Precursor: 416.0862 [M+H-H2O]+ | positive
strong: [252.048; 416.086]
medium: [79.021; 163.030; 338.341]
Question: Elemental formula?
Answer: C23H16FN3O3S
Question: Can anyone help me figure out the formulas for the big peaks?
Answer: 252.048 C15H10NOS+, 163.030 C8H4FN2O+
Question: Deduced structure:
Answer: O=C(CSc1nnc(-c2cccc(F)c2)o1)Nc1ccccc1C(=O)c1ccccc1
Question: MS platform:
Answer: Orbitrap ID-X
Question: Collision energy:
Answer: NCE 20%
